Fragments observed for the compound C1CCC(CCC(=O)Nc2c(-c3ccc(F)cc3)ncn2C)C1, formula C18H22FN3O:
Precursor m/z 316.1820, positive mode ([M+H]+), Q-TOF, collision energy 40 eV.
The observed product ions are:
M/Z:
79.054 81.070 107.086 124.056 131.061 134.040 136.056 150.059 151.067 165.083 177.070 190.078 191.086 192.094 316.182
Abund:
14 3 6 10 4 11 4 2 10 8 3 4 11 100 16
Ion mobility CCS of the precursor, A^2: 180.7
